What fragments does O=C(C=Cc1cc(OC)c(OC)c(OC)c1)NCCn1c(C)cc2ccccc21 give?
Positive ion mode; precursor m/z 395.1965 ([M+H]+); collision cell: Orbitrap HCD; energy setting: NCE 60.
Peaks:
strong (>30%): 147.0442 [C9H7O2+] 162.0677 [C10H10O2+] 163.0392 [C9H7O3+] 178.0628 [C10H10O3+] 190.0628 [C11H10O3+] 193.0863 [C11H13O3+] 221.0814 [C12H13O4+]
medium (5-30%): 130.0414 [C9H6O+] 160.0520 [C10H8O2+] 161.0599 [C10H9O2+] 175.0393 [C10H7O3+] 176.0471 [C10H8O3+] 191.0342 203.0944 [C12H13NO2+] 205.0739 [C11H11NO3+] 206.0579 [C11H10O4+]
